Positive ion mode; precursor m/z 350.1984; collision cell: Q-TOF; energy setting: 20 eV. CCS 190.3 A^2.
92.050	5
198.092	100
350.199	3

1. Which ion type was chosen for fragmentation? [M+H]+
2. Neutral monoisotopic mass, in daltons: 349.1903
3. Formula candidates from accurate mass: C14H28ClF4N3 (+1.0 ppm), C20H23N5O (+2.5 ppm), C11H26F3N5O4 (-7.3 ppm), C18H33Cl2NO (-8.0 ppm); 27 CHNOPSFCl formulas within 10 ppm
4. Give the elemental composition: C20H23N5O
5. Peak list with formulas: 198.092 C13H12NO+; 92.050 C6H6N+
6. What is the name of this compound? 2-[(4-{[3-(1H-1,2,4-triazol-1-yl)piperidin-1-yl]methyl}phenoxy)methyl]pyridine
7. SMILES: c1ccc(COc2ccc(CN3CCCC(n4cncn4)C3)cc2)nc1
